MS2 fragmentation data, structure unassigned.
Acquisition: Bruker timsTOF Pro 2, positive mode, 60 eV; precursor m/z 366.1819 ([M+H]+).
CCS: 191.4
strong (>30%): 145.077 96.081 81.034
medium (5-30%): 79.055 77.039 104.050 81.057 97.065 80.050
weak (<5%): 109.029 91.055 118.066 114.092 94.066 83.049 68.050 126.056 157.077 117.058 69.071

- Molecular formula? C21H23N3O3
- What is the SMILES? O=C(Cc1ccoc1)NC1CC(Cn2ccnc2-c2ccccc2)CC1O
- Compound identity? rac-2-(furan-3-yl)-N-[(1R,2R)-2-hydroxy-4-[(2-phenyl-1H-imidazol-1-yl)methyl]cyclopentyl]acetamide
